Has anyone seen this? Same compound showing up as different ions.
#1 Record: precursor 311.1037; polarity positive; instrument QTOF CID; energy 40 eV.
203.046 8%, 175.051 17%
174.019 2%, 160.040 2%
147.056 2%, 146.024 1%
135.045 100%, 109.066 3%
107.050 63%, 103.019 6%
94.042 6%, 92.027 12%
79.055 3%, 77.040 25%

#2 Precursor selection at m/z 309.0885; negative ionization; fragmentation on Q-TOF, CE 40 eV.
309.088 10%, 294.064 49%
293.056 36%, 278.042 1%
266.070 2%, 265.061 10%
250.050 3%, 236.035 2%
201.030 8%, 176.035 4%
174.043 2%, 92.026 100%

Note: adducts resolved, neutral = 310.0964 from 311.1037 as [M+H]+; 310.0958 from 309.0885 as [M-H]-.
FORMULA	C17H14N2O4
FRAGMENTS	from the [M-H]- precursor, 294.064 C16H10N2O4-, 293.056 C16H9N2O4-, 265.061 C15H9N2O3-, 201.030 C10H5N2O3-, 92.026 C6H4O-
SMILES	COc1cccc(C(=O)Nc2ccc3c(c2)C(=O)N(C)C3=O)c1
